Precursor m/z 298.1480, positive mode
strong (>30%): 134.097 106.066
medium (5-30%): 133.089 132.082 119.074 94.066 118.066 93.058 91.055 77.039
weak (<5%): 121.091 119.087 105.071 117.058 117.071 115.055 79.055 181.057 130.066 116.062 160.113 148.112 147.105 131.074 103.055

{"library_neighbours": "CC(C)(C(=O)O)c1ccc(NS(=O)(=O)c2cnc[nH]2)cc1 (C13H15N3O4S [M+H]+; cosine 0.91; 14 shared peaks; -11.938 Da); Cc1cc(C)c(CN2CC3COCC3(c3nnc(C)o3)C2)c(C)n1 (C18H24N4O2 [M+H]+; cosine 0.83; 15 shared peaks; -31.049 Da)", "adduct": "[M+H]+", "candidate_formulas": "C15H21ClFN3 (-0.3 ppm), C15H23NO3S (+2.9 ppm), C10H21F2N5OS (-9.3 ppm); 19 CHNOPSFCl formulas within 10 ppm", "formula": "C15H23NO3S", "fragments": "134.097 C9H12N+, 133.089 C9H11N+, 132.082 C9H10N+, 119.087 C9H11+, 117.071 C9H9+, 94.066 C6H8N+, 93.058 C6H7N+, 77.039 C6H5+", "groups": "aniline nitrogen, sulfonamide, benzene ring", "smiles": "CC(C)(C)c1ccc(NS(=O)(=O)CC2CCCO2)cc1", "name": "N-(4-tert-butylphenyl)-1-(oxolan-2-yl)methanesulfonamide", "instrument": "Bruker timsTOF Pro 2", "collision_energy": "60 eV", "ccs": "171.8"}
